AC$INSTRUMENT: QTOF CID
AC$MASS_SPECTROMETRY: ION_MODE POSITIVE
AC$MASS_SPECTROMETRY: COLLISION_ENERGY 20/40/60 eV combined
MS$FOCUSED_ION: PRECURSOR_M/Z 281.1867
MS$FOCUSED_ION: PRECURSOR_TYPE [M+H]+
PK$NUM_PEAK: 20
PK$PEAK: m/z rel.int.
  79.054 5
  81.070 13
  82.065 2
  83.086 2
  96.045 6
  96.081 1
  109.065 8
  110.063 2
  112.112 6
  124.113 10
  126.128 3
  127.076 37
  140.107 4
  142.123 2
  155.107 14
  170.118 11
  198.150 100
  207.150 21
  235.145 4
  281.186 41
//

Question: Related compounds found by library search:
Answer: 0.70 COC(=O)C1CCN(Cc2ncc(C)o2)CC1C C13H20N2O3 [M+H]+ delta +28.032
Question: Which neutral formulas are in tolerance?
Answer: C12H25FN2O4 (-1.5 ppm), C15H24N2O3 (+2.6 ppm), C13H26F2N2S (+3.4 ppm), C15H27ClF2 (+8.9 ppm); 13 CHNOPSFCl formulas within 10 ppm
Question: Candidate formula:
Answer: C15H24N2O3
Question: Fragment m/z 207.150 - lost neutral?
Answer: C3H6O2
Question: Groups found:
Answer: ester; tertiary amine; pyrrolidine
Question: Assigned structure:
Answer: CCOC(=O)C1(C(C)C)CCN(Cc2ncc(C)o2)C1
Question: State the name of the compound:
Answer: ethyl 1-[(5-methyl-1,3-oxazol-2-yl)methyl]-3-(propan-2-yl)pyrrolidine-3-carboxylate
